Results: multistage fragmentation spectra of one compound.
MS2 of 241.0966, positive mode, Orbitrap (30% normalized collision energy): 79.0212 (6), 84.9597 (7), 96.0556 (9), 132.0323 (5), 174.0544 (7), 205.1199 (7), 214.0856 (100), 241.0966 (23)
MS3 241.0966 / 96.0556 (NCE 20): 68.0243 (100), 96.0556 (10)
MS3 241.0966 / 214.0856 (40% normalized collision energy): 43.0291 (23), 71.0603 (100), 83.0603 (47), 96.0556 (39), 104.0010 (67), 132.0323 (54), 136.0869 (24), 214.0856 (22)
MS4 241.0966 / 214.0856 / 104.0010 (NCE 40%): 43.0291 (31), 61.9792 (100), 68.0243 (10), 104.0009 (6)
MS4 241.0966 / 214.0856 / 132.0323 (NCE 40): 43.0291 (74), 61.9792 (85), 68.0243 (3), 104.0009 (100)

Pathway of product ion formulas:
C9H14ClN6+, minus CHN gives C8H13ClN5+
- Identify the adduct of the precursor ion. [M+H]+
- Empirical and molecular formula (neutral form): C9H13ClN6
- Annotated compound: Cyanazine
- Predicted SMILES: CCNc1nc(Cl)nc(NC(C)(C)C#N)n1
